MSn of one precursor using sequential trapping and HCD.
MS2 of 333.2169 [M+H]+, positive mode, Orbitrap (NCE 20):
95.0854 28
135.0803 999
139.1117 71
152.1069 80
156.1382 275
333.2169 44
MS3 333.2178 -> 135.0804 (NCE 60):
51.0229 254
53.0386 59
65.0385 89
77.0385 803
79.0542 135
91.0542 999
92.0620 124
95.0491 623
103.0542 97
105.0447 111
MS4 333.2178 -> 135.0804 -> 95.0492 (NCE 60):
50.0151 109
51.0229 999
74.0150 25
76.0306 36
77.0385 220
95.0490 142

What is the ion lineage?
C19H29N2O3+ -(C10H18N2O2)-> C9H11O+ -(C3H4)-> C6H7O+
1. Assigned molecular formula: C19H28N2O3
2. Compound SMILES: COc1cc(CNC(=O)NC2CCCC23CCOCC3)ccc1C
